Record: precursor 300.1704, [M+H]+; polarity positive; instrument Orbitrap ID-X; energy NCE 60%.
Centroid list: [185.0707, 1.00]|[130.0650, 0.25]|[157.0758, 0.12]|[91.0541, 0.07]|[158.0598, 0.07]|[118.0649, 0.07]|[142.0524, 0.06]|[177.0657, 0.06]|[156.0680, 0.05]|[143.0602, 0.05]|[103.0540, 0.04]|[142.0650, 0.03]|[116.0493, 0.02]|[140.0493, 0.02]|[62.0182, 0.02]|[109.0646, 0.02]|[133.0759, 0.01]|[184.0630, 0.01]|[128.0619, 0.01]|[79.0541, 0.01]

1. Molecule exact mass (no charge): 299.1634
2. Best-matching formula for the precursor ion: C17H22N3O2+
3. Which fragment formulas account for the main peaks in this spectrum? 185.0707 C11H9N2O+, 177.0657 C9H9N2O2+, 157.0758 C10H9N2+, 142.0524 C9H6N2+, 91.0541 C7H7+
4. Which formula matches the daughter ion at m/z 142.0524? C9H6N2+
5. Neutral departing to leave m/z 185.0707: C6H13NO
6. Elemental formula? C17H21N3O2
7. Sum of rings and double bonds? 9
8. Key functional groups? amide, benzene ring, pyrazole
9. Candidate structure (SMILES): Cc1ccccc1-n1cc(C(=O)NCC2CCCOC2)cn1
